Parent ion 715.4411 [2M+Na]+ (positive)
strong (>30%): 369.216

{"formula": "C20H30N2O3", "instrument": "Bruker timsTOF Pro 2", "collision_energy": "stepped 20/40/60 eV", "ccs": "284.6"}
